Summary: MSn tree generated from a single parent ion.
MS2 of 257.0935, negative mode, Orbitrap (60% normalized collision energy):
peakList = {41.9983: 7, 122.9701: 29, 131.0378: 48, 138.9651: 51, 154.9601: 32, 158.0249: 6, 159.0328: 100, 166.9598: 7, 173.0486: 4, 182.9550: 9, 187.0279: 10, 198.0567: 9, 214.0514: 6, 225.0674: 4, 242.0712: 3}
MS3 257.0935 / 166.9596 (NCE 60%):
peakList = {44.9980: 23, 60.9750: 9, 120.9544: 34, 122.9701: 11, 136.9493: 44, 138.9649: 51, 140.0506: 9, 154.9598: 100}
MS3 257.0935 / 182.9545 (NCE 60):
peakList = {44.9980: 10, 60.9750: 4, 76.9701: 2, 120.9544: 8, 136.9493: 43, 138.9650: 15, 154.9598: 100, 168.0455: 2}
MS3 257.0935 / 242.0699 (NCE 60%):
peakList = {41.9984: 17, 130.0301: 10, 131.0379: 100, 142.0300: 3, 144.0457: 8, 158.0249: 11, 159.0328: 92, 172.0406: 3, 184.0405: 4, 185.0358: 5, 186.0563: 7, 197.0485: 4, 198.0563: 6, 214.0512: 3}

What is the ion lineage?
C14H13N2O3-, minus CH3 gives C13H10N2O3-
1. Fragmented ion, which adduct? [M-H]-
2. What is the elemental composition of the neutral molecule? C14H14N2O3
3. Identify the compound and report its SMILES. COc1ccc2[nH]c(=O)c(C(=O)NC3CC3)cc2c1
